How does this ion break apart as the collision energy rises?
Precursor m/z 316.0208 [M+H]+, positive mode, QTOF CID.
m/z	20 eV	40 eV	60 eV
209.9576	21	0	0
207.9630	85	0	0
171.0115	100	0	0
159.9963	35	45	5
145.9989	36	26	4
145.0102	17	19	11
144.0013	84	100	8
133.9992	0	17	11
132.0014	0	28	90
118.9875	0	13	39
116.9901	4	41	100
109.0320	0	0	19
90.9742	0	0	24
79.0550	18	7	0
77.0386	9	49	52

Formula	C13H11ClFNO3S
Smiles	COc1ccccc1S(=O)(=O)Nc1ccc(F)c(Cl)c1
